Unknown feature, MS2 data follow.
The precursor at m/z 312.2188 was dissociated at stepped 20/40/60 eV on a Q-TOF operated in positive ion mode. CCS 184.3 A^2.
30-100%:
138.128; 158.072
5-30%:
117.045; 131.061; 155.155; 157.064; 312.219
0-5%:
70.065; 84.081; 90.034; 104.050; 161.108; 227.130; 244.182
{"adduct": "[M+H]+", "formula": "C18H25N5", "smiles": "c1cncc(C(NC2CC(N3CCCCC3)C2)c2ncc[nH]2)c1", "name": "N-[(1H-imidazol-2-yl)(pyridin-3-yl)methyl]-3-(piperidin-1-yl)cyclobutan-1-amine"}
